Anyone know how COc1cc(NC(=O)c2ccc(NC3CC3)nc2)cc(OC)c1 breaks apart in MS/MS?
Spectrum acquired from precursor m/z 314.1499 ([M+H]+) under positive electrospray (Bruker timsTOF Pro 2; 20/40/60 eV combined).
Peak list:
HIGH (over 30%): 314.1508 [C17H20N3O3+], 161.0717 [C9H9N2O+] | MID (5 to 30%): 133.0768 [C8H9N2+], 134.0726 [C7H8N3+], 121.0402 [C6H5N2O+], 118.0533 [C7H6N2+], 106.0658 [C7H8N+] | LOW (up to 5%): 256.1081 [C14H14N3O2+], 284.1036 [C15H14N3O3+], 78.0344 [C5H4N+], 119.0604 [C7H7N2+], 271.1306, 270.1227 [C15H16N3O2+], 257.0982, 298.1200 [C16H16N3O3+], 135.0915 [C8H11N2+], 154.0865 [C8H12NO2+], 132.0689 [C8H8N2+], 122.0388 [C7H6O2+], 93.0452 [C5H5N2+]
Collision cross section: 182.3
